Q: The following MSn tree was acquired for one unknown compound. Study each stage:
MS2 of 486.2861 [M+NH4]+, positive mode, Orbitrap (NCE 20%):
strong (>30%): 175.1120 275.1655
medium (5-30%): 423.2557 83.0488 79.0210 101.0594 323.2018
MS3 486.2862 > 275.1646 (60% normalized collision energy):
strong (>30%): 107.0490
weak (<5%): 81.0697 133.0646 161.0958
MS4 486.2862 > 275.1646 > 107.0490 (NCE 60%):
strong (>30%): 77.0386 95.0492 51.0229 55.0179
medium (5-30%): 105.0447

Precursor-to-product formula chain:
C28H40NO6+ -(C11H17NO3)-> C17H23O3+
Q: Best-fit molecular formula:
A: C28H36O6
Q: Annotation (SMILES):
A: CCC(C)(Oc1ccc(C2(c3ccc(OC(C)(CC)C(=O)O)cc3)CCCCC2)cc1)C(=O)O
Q: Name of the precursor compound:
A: clinofibrate
